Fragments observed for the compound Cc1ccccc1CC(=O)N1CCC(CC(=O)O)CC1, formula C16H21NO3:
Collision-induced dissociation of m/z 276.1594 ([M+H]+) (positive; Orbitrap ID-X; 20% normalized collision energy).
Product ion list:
276.1595	100
144.1014	60
126.0908	19
105.0694	7
